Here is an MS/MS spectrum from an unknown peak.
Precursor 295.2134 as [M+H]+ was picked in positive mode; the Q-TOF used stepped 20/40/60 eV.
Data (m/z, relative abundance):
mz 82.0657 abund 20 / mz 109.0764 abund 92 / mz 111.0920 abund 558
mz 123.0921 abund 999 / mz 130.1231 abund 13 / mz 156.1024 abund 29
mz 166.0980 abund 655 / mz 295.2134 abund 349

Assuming [M+H]+, what neutral mass results? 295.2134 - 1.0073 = 294.2061 Da.
With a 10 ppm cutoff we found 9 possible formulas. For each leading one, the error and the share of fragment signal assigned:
C8H26N10S -0.5 ppm, 24%
C15H26N4O2 +1.9 ppm, 100%
C12H27FN4O3 -2.0 ppm, 1%
C13H31N2O3P -3.8 ppm, 1%
C8H23FN10O +7.1 ppm, 25%
Fragment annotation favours C15H26N4O2, with a +1.9 ppm error and RDBE of 5.
Top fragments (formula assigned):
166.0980 C8H12N3O+, loss of C7H15NO
123.0921 C7H11N2+, loss of C8H16N2O2
111.0920 C6H11N2+, loss of C9H16N2O2
109.0764 C6H9N2+, loss of C9H18N2O2
Q: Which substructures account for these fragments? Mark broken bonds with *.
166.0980 *C(=O)NCc1c(C)nn(C)c1C
123.0921 *Cc1c(C)nn(C)c1C
111.0920 *c1c(C)nn(C)c1C
109.0764 *c1c(C)nn(C)c1C
What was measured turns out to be N1(C(=O)NCc2c(C)nn(C)c2C)CCOC(CCC)C1, i.e. C15H26N4O2.
